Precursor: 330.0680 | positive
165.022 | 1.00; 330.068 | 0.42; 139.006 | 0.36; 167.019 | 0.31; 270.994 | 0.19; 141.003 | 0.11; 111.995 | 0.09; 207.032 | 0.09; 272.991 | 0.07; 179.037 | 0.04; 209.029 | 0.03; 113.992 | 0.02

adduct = [M+H]+
formula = C13H16ClN3O3S
fragments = 270.994 C10H8ClN2O3S+, 165.022 C8H6ClN2+
groups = amide, sulfone, pyridine, imidazole, aryl chloride
smiles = CC(C)NC(=O)CS(=O)(=O)Cc1cn2cc(Cl)ccc2n1
instrument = Bruker timsTOF Pro 2
collision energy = stepped 20/40/60 eV
ccs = 174.7
